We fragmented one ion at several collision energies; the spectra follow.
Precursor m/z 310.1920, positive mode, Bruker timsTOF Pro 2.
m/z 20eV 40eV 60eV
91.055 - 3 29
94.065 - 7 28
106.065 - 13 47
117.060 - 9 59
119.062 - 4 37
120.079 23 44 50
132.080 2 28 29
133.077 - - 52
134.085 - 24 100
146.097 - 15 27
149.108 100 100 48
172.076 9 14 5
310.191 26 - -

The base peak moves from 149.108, C9H13N2+, at the lowest energy to 134.085, C8H10N2+, at the highest.
1. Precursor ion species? [M+H]+
2. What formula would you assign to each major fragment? 172.076 C11H10NO+; 149.108 C9H13N2+; 146.097 C10H12N+; 134.085 C8H10N2+; 133.077 C8H9N2+; 132.080 C9H10N+; 120.079 C8H10N+; 119.062 C7H7N2+
3. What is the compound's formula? C19H23N3O
4. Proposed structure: CC1c2cccn2CCN1CC(=O)Nc1ccc2c(c1)CCC2
